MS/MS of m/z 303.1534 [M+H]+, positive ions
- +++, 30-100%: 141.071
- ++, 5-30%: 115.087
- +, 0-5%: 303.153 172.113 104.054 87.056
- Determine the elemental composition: C17H22N2OS
- Interpreted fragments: 141.071 C11H9+; 115.087 C5H11N2O+
- How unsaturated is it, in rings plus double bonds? 8
- Detected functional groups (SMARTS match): amide; primary amine; thioether; benzene ring
- Translate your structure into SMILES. CSCCC(N)C(=O)N(C)Cc1cccc2ccccc12
- Which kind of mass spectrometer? Bruker timsTOF Pro 2
- Which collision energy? 20 eV
- Collision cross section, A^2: 172.6
